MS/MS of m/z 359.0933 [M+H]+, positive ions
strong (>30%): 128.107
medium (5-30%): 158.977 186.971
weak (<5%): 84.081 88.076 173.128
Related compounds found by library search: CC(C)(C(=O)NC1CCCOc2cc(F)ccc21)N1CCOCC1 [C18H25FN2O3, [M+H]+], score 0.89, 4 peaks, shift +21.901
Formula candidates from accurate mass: C16H20Cl2N2O3 (+2.6 ppm), C23H18S2 (+2.9 ppm), C12H21ClF5O2P (-7.7 ppm); 127 CHNOPSFCl formulas within 10 ppm
Write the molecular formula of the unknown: C16H20Cl2N2O3
Label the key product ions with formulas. 186.971 C8H5Cl2O+; 158.977 C7H5Cl2+; 128.107 C7H14NO+
Detected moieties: amide; tertiary amine; benzene ring; morpholine; aryl chloride
Top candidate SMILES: N(C(=O)C(C)(C)N1CCOCC1)C1COc2c1ccc(Cl)c2Cl
Instrument: Bruker timsTOF Pro 2
Which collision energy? 40 eV
Collision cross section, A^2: 186.7
